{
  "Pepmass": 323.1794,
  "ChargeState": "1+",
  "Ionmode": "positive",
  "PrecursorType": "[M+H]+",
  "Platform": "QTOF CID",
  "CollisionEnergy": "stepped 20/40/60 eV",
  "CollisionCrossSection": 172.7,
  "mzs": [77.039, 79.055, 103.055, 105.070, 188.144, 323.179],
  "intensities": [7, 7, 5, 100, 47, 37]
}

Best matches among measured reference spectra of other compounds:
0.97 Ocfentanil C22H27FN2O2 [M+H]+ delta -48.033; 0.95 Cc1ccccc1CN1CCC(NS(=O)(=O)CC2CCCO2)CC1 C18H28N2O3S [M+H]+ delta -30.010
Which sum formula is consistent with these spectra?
C17H26N2O2S
Label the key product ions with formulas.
188.144 C13H18N+; 105.070 C8H9+; 79.055 C6H7+
Any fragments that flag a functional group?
77.039 = phenyl
Elucidated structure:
Cc1cccc(CN2CCC(N3CCS(=O)(=O)CC3)CC2)c1
